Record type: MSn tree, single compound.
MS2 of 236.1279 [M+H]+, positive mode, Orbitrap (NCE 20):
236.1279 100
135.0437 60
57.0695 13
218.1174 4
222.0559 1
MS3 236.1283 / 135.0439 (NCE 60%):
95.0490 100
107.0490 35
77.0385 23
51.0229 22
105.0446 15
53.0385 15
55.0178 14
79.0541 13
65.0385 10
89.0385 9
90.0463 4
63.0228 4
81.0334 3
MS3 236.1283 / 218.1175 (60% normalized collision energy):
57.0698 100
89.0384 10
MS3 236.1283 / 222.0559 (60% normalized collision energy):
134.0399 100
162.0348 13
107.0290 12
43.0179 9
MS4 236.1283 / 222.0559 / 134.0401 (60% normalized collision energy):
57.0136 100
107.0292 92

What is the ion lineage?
C13H18NO3+, minus C5H11NO gives C8H7O2+
C13H18NO3+, minus H2O gives C13H16NO2+
Which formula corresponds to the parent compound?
C13H17NO3
Best-matching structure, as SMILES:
CC(C)(C)C(=O)NCc1ccc(C(=O)O)cc1
Identity:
4-[(2,2-DIMETHYLPROPANAMIDO)METHYL]BENZOIC ACID
